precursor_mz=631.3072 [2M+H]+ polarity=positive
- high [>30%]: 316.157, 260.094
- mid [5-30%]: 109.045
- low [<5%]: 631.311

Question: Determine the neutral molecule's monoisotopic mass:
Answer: 315.1495
Question: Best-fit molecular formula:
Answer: C16H18FN5O
Question: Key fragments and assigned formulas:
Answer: 316.157 C16H19FN5O+, 260.094 C12H11FN5O+, 109.045 C7H6F+
Question: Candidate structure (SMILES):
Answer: c1ccc(F)cc1CNC(=O)Nc1nn(C(C)(C)C)cc1C#N
Question: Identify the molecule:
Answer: 3-(1-tert-butyl-4-cyano-1H-pyrazol-3-yl)-1-[(3-fluorophenyl)methyl]urea
Question: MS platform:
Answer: Bruker timsTOF Pro 2
Question: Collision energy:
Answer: 20/40/60 eV combined
Question: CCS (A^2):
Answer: 261.6
